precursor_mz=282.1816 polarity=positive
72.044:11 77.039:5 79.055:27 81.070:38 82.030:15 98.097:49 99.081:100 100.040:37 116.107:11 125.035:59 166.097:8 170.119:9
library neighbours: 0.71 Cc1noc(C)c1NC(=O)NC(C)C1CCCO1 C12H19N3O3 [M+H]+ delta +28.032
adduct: [M+H]+
candidate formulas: C14H23N3O3 (+1.4 ppm), C9H24ClN7O (+4.4 ppm), C12H28NO4P (-4.5 ppm), C12H20FN7 (-7.5 ppm); 10 CHNOPSFCl formulas within 10 ppm
formula: C14H23N3O3
smiles: CC(C)c1noc(CCC(=O)NC2(C)CCOC2C)n1
instrument: Bruker timsTOF Pro 2
collision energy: 40 eV
ccs: 164.3
